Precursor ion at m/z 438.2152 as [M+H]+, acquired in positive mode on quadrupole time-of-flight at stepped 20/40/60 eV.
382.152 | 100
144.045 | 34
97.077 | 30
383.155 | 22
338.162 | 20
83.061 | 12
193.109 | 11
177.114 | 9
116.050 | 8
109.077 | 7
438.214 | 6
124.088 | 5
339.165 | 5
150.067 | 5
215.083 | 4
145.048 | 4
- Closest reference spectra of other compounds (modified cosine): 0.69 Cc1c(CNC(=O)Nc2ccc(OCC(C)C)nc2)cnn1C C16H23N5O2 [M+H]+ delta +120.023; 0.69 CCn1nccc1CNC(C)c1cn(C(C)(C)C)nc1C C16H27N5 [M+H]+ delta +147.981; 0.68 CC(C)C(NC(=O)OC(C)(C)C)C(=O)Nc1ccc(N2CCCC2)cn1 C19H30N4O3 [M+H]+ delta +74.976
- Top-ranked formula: C23H27N5O4
- Loss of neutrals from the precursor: C4H8 (butene) to 382.152, C5H8O2 (a Boc group, as isobutene + CO2) to 338.162
- Structure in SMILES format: Cn1ccnc1C1CN(C(=O)OC(C)(C)C)CCN1C(=O)c1cc(-c2ccccc2)no1
